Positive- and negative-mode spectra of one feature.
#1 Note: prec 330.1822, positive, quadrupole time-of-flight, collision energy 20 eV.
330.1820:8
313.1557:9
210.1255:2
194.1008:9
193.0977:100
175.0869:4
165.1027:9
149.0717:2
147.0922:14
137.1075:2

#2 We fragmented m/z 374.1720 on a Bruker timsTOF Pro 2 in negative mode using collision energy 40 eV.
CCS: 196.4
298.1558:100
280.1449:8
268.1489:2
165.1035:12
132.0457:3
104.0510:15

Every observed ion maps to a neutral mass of 329.1749 from 330.1822 as [M+H]+; 329.1738 from 374.1720 as [M+HCOO]-.
Formula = C18H23N3O3
Fragments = from the [M+HCOO]- precursor, 298.1558 C17H20N3O2-, 280.1449 C17H18N3O-, 165.1035 C9H13N2O-, 132.0457 C8H6NO-, 104.0510 C7H6N-
Name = N-[(1S)-2-hydroxy-1-phenylethyl]-1-methyl-3-(oxan-4-yl)-1H-pyrazole-4-carboxamide
Smiles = Cn1cc(C(=O)NC(CO)c2ccccc2)c(C2CCOCC2)n1
